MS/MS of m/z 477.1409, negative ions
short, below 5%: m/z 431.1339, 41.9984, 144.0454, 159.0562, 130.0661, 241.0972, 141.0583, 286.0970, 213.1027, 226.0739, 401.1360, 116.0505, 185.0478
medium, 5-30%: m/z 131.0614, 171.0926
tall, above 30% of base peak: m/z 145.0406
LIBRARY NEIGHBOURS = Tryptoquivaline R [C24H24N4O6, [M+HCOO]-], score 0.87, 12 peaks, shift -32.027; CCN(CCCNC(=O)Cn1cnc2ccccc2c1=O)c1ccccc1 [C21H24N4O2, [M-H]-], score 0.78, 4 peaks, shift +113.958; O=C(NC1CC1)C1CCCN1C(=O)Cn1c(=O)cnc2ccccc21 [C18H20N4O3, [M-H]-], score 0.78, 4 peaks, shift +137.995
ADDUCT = [M+HCOO]-
CANDIDATE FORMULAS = C23H20N4O5 (-1.6 ppm), C22H23F2N2O3P (+2.9 ppm), C16H26F2O11 (-3.8 ppm); 110 CHNOPSFCl formulas within 5 ppm
FORMULA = C23H20N4O5
FRAGMENTS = 431.1339 C23H19N4O5-; 171.0926 C11H11N2-; 145.0406 C8H5N2O-; 131.0614 C8H7N2-; 41.9984 CNO-
NEUTRAL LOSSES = CH2O2 (formic acid from the adduct) to 431.1339
RDBE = 16
SMILES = CC1(C)C(=O)N2c3ccccc3C3(CC(n4cnc5ccccc5c4=O)C(=O)O3)C2N1O
NAME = Tryptoquivaline G
MAIN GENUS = Aspergillus
INSTRUMENT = Orbitrap ID-X, MSn scans merged into one pseudo-MS2
COLLISION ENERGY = merged NCE 15/20/40/60
